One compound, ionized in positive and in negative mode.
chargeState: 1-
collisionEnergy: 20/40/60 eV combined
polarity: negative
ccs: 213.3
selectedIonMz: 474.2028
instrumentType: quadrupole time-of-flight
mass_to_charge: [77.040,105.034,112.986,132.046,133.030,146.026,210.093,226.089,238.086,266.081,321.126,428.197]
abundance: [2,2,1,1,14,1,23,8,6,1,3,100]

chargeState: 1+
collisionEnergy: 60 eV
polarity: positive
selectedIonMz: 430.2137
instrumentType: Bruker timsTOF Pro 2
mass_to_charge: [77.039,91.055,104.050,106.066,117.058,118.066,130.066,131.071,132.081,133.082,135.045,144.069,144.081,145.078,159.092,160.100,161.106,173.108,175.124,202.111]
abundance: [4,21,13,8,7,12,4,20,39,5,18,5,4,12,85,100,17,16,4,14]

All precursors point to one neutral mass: 429.2046 from 474.2028 as [M+HCOO]-, 429.2064 from 430.2137 as [M+H]+.
Give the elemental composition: C26H27N3O3. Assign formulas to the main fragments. from the [M+H]+ precursor, 160.100 C10H12N2+; 159.092 C10H11N2+; 135.045 C8H7O2+; 132.081 C9H10N+; 91.055 C7H7+. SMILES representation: O=C(NCc1ccccc1)c1ccccc1OCC(=O)N1CCN(c2ccccc2)CC1.
